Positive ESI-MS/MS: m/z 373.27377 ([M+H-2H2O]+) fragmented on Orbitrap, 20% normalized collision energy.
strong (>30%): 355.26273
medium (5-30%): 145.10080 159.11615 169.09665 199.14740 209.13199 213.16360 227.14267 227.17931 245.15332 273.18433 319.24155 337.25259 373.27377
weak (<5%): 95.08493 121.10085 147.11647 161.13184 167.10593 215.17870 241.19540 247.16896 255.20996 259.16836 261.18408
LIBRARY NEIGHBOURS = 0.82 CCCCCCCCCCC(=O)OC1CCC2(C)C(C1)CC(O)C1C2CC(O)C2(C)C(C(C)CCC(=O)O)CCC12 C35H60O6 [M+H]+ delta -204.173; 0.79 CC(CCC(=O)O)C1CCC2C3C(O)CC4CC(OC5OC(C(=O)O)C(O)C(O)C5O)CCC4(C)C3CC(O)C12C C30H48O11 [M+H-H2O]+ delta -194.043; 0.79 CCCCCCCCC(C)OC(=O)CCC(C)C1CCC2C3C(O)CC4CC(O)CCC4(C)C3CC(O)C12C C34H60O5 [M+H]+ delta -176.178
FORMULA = C24H40O5
PRECURSOR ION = C24H37O3+
FRAGMENTS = 355.26273 C24H35O2+; 337.25259 C24H33O+; 245.15332 C16H21O2+; 227.17931 C17H23+; 227.14267 C16H19O+; 213.16360 C16H21+; 199.14740 C15H19+; 159.11615 C12H15+
RDBE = 5
CLASS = Lipids and lipid-like molecules > Steroids and steroid derivatives > Bile acids, alcohols and derivatives
NP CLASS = Terpenoids / Steroids
SMILES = CC(CCC(=O)O)C1CCC2C3C(O)CC4CC(O)CCC4(C)C3CC(O)C12C
REPORTED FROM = Homo sapiens, Caenorhabditis elegans
